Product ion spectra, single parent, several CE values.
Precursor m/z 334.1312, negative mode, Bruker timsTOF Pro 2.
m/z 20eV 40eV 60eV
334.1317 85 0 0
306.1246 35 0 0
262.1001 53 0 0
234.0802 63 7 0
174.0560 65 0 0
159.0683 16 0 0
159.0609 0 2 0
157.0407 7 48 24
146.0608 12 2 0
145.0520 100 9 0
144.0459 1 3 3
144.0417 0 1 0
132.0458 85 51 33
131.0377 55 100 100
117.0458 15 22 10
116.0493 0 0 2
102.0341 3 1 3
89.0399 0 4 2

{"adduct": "[M-H]-", "fragments": "174.0560 C10H8NO2-; 159.0683 C8H7N4-; 146.0608 C9H8NO-; 145.0520 C7H5N4-; 132.0458 C8H6NO-", "formula": "C18H17N5O2", "smiles": "[nH]1ccc2c(OCC(O)Cn3nnc(-c4ccccc4)n3)cccc12"}
